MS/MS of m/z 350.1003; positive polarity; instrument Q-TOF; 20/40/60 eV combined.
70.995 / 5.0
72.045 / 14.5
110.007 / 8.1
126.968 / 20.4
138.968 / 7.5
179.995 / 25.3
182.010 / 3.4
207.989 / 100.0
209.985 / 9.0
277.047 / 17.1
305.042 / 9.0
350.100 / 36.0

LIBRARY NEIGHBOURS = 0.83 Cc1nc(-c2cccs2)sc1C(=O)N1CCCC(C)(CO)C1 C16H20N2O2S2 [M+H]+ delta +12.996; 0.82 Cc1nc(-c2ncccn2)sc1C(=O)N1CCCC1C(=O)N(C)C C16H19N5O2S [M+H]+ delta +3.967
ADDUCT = [M+H]+
FORMULA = C16H19N3O2S2
PRECURSOR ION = C16H20N3O2S2+
SMILES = Cc1nc(-c2cccs2)sc1C(=O)N1CCCC1C(=O)N(C)C
